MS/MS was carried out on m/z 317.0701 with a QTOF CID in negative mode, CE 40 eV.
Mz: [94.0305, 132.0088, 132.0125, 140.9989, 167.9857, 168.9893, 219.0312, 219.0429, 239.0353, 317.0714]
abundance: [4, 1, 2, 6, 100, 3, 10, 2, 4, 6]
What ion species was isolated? [M-H]-
What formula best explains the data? C16H15ClN2O3
Assign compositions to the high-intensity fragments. 219.0312 C11H8ClN2O-, 167.9857 C7H3ClNO2-, 94.0305 C5H4NO-
Elucidated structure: c1(Oc2ccc(NC(=O)C3CCCO3)cc2Cl)ccncc1
